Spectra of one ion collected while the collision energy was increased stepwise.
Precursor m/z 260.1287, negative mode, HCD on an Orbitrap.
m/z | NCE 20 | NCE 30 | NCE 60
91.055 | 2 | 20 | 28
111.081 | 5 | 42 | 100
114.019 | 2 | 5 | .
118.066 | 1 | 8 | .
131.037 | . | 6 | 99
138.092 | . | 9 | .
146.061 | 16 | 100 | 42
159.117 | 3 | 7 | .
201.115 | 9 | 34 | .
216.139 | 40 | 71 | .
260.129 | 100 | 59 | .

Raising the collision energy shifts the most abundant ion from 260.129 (C15H18NO3-) to 111.081 (C7H11O-).
What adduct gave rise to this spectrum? [M-H]-. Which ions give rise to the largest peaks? 216.139 C14H18NO-, 201.115 C13H15NO-, 146.061 C9H8NO-, 131.037 C8H5NO-, 111.081 C7H11O-, 91.055 C7H7-. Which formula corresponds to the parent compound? C15H19NO3. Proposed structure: CN(CC(=O)O)C(=O)C1(c2ccccc2)CCCC1.
